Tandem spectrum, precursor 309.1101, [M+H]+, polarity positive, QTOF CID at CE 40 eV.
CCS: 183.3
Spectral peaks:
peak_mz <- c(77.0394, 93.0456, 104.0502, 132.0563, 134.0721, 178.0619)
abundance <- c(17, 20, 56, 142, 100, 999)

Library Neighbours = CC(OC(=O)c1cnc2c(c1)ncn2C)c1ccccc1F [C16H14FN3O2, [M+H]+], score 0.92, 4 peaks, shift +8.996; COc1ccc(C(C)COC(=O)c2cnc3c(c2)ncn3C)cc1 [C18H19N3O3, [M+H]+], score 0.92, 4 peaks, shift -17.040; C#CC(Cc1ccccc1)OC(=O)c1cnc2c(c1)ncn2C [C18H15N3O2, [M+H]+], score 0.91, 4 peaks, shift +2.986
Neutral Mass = 308.1022
Formula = C15H12N6O2
Fragments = 178.0619 C8H8N3O2+; 134.0721 C7H8N3+; 132.0563 C7H6N3+
Smiles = Cn1cnc2cc(C(=O)OCc3ccc4[nH]nnc4c3)cnc21
